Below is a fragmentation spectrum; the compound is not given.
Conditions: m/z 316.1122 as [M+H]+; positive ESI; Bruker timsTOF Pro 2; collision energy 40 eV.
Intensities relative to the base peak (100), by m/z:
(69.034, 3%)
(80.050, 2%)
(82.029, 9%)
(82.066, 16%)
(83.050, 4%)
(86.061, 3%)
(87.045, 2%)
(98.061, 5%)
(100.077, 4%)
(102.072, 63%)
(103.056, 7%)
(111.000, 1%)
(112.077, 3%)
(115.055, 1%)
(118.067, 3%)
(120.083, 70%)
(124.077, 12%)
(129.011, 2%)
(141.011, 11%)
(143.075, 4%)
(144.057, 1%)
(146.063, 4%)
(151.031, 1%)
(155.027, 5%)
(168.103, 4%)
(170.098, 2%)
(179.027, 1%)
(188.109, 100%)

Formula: C15H19ClFNO3
Smiles: O=C(CCCOc1ccccc1Cl)N1CC(F)CC1CO
